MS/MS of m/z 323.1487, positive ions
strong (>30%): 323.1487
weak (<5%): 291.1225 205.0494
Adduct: [M+H]+
Formula: C17H22O6
Class: Phenylpropanoids and polyketides > Coumarins and derivatives
Np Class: Shikimates and Phenylpropanoids / Coumarins
Name: 6-[(2S)-2-hydroxy-3-methoxy-3-methylbutyl]-5,7-dimethoxychromen-2-one
Smiles: COc1cc2oc(=O)ccc2c(OC)c1CC(O)C(C)(C)OC
Reported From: Toddalia asiatica
Instrument: Orbitrap ID-X
Collision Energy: NCE 20
